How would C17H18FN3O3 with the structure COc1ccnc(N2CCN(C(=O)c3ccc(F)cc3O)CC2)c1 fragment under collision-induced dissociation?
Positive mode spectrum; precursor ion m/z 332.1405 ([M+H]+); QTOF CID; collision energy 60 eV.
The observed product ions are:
83.0301 [65] [C5H4F+] 93.0215 [30] 108.0448 [271] [C6H6NO+] 108.0688 [103] 111.0246 [45] [C6H4FO+] 119.0612 [33] 124.0764 [21] 125.0715 [91]
135.0557 [28] [C7H7N2O+] 136.0637 [94] 139.0198 [155] [C7H4FO2+] 149.0717 [32] 151.0872 [1000] 177.1030 [65]
